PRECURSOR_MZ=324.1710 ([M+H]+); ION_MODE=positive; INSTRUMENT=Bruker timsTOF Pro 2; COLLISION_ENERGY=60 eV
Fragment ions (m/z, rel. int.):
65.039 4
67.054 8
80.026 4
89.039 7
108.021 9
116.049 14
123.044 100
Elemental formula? C19H21N3O2
Molecule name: 4-{[4-(5-ethylfuran-2-carbonyl)piperazin-1-yl]methyl}benzonitrile
Which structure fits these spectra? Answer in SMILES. CCc1ccc(C(=O)N2CCN(Cc3ccc(C#N)cc3)CC2)o1
